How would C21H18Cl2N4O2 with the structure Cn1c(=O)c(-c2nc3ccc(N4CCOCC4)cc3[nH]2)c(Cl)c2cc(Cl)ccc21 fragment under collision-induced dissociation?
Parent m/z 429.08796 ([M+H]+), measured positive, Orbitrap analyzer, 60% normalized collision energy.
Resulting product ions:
strong (>30%): 131.05989 343.02661 358.03766 371.04550 383.04556 385.06110 429.08752
medium (5-30%): 106.06468 133.07555 177.10182 314.02402 333.05362 349.08456 356.02411 384.05283
